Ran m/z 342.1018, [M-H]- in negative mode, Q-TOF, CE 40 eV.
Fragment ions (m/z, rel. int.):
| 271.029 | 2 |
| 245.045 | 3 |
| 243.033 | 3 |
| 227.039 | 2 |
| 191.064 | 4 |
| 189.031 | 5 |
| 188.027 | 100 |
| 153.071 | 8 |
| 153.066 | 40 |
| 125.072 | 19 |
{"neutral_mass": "343.1088", "precursor_ion": "C18H17ClN3O2-", "fragments": "243.033 C13H8ClN2O-; 188.027 C11H7ClN-; 153.066 C7H9N2O2-; 125.072 C6H9N2O-", "formula": "C18H18ClN3O2", "rdbe": "11", "groups": "amide, benzene ring, pyridine, aryl chloride", "smiles": "O=C(CNC(=O)c1cncc(-c2ccc(Cl)cc2)c1)NCC1CC1"}
